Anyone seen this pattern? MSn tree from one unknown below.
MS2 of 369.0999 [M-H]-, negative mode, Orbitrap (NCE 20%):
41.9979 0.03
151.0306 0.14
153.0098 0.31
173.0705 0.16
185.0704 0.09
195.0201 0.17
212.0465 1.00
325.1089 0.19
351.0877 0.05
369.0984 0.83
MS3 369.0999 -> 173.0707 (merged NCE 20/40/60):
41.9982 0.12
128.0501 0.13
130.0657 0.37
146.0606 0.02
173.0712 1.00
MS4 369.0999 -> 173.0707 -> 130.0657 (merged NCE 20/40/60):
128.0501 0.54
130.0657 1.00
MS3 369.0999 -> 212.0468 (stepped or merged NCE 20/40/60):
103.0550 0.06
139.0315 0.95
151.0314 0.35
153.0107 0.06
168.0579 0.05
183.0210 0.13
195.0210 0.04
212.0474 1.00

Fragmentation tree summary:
C20H18ClN2O3- -(C10H9ClO2)-> C10H9N2O- -(CHNO)-> C9H8N-
C20H18ClN2O3- -(C10H7NO)-> C10H11ClNO2-
1. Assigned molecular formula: C20H19ClN2O3
2. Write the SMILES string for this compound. O=C(O)CC(CNC(=O)Cc1c[nH]c2ccccc12)c1ccc(Cl)cc1
